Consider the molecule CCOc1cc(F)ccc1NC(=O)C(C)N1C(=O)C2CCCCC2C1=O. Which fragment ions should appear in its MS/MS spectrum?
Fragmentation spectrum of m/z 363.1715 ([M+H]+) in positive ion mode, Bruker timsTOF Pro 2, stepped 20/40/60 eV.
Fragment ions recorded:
70.0288|9 [C3H4NO+];81.0700|9 [C6H9+];109.0650|4 [C7H9O+];109.1015|7;124.1124|2 [C8H14N+];152.1078|3;180.1027|100;208.0976|14;363.1715|3 [C19H24FN2O4+]
CCS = 187.2
